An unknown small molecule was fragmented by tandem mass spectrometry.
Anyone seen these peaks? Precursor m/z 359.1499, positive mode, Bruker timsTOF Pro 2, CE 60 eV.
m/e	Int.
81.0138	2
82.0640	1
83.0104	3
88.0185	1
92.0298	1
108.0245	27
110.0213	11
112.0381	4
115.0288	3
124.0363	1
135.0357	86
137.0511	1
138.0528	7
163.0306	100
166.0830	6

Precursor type [M+H]+; M(neutral) = 359.1499 - 1.0073 = 358.1426 Da.
Searched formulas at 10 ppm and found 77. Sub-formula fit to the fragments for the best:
C11H16F2N10O2 +0.1 ppm, 100%
C18H22ClF3N2 +0.7 ppm, 100%
C16H18F4N4O +2.7 ppm, 100%
Equally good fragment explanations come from C16H18F4N4O and C11H16F2N10O2. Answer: C16H18F4N4O, with +2.7 ppm error and RDBE 8.
Explained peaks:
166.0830 C7H11F3N+, loss of C9H8FN3O
163.0306 C8H4FN2O+, loss of C8H15F3N2
138.0528 C5H7F3N+, loss of C11H12FN3O
135.0357 C7H4FN2+, loss of C9H15F3N2O
110.0213 C3H3F3N+, loss of C13H16FN3O
Identified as CN(C(=O)c1ccc2[nH]cnc2c1F)C1CCN(CC(F)(F)F)CC1 (molecular formula C16H18F4N4O).
